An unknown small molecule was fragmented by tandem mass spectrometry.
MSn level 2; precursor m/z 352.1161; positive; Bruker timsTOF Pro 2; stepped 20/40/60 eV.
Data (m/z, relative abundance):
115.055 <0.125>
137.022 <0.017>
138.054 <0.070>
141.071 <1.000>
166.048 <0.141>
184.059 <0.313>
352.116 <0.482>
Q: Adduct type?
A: [M+H]+
Q: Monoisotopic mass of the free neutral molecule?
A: 351.1082
Q: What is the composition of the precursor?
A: C18H17F3NO3+
Q: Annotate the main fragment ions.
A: 184.059 C6H9F3NO2+, 166.048 C6H7F3NO+, 138.054 C5H7F3N+
Q: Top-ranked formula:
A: C18H16F3NO3
Q: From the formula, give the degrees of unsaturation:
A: 10
Q: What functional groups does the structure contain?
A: carboxylic acid; amide; benzene ring; pyrrolidine; trifluoromethyl
Q: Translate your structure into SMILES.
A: O=C(O)C1CN(C(=O)Cc2ccc3ccccc3c2)CC1C(F)(F)F
